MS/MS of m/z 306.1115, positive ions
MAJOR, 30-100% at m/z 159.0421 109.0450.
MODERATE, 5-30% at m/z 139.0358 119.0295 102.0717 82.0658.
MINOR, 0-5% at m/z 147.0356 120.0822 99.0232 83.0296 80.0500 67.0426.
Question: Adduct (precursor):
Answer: [M+H]+
Question: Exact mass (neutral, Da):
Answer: 305.1039
Question: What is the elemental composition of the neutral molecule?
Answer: C14H15F4NO2
Question: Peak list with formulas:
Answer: 159.0421 C8H6F3+; 119.0295 C8H4F+; 109.0450 C7H6F+; 102.0717 C5H9FN+; 82.0658 C5H8N+
Question: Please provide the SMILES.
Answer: O=C(Cc1cccc(C(F)(F)F)c1)N1CC(F)CC1CO
Question: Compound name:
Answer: 1-[(2S,4S)-4-fluoro-2-(hydroxymethyl)pyrrolidin-1-yl]-2-[3-(trifluoromethyl)phenyl]ethan-1-one
Question: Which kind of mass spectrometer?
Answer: Bruker timsTOF Pro 2
Question: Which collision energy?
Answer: 60 eV
Question: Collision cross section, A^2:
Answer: 164.5
